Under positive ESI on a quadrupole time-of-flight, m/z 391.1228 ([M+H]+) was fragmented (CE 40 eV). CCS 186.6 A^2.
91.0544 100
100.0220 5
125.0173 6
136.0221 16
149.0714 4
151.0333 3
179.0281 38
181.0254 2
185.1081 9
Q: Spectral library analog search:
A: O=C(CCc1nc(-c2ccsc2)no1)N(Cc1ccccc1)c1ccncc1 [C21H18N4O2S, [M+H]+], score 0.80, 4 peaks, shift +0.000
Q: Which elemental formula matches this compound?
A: C21H18N4O2S
Q: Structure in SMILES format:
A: O=C(CCc1nc(-c2ccsc2)no1)N(Cc1ccccc1)c1ccccn1
Q: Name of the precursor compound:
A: N-benzyl-N-(pyridin-2-yl)-3-[3-(thiophen-3-yl)-1,2,4-oxadiazol-5-yl]propanamide
